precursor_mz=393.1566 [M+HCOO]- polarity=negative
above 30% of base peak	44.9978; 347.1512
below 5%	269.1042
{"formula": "C20H20N4O2", "groups": "amide; ketone; benzene ring; pyridine; pyrazole", "smiles": "Cn1cc(-c2ncccc2CNC(=O)CCC(=O)c2ccccc2)cn1", "instrument": "Orbitrap ID-X", "collision_energy": "NCE 15%"}
